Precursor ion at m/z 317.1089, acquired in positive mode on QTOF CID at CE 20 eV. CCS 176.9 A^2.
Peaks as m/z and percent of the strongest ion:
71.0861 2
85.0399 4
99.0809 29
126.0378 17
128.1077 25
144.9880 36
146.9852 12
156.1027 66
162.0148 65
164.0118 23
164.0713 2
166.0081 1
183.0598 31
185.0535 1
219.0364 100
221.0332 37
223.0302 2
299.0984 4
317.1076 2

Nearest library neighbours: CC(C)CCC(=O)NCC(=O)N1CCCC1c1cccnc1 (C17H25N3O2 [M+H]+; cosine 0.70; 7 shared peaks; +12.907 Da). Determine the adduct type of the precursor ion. [M+H]+. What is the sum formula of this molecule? C14H21ClN2O2S. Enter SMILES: CC(C)(C)CC(=O)NCC(=O)NCCc1ccc(Cl)s1.
